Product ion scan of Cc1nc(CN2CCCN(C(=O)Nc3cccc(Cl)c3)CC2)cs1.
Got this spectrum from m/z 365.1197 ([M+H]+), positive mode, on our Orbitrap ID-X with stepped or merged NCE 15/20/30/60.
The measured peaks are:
strong (>30%): 212.1218 [C10H18N3S+] 112.0212 [C5H6NS+]
medium (5-30%): 70.9946 365.1193 [C17H22ClN4OS+] 130.0318
weak (<5%): 99.0913 [C5H11N2+] 58.0648 [C3H8N+]
